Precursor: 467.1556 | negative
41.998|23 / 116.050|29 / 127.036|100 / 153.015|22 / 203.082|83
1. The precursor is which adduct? [M+Cl]-
2. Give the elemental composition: C23H26F2N2O4
3. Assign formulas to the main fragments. 203.082 C11H11N2O2-, 127.036 C7H5F2-, 116.050 C8H6N-
4. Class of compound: Amino acids, peptides, and analogues
5. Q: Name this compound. dapt
6. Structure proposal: CC(NC(=O)Cc1cc(F)cc(F)c1)C(=O)NC(C(=O)OC(C)(C)C)c1ccccc1
7. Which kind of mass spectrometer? Orbitrap ID-X
8. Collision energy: NCE 60%
